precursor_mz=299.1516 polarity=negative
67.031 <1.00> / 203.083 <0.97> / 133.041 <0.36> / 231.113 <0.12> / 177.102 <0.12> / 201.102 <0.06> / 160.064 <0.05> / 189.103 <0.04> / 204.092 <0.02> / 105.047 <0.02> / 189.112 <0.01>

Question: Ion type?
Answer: [M-H]-
Question: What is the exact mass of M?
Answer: 300.1586
Question: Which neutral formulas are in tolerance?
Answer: C16H20N4O2 (+0.8 ppm), C11H21ClN8 (+3.7 ppm), C15H25ClN2O2 (-5.3 ppm), C12H16N10 (+9.8 ppm); 27 CHNOPSFCl formulas within 10 ppm
Question: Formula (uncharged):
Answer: C16H20N4O2
Question: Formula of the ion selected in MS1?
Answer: C16H19N4O2-
Question: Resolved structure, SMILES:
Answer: CC(C)C(=O)Nc1ccc(NC(=O)CCn2cccn2)cc1
Question: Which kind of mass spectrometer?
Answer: Bruker timsTOF Pro 2
Question: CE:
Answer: 40 eV
Question: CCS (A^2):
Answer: 180.3
